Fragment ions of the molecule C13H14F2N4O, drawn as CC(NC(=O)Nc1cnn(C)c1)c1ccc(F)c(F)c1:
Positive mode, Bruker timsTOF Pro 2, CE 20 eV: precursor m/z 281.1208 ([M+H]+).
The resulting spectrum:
#mass	Rel. Int. (%)	assignment
98.072	3	C4H8N3+
124.051	100	C5H6N3O+
141.052	18	C8H7F2+
141.078	10	C5H9N4O+
281.121	46	C13H15F2N4O+
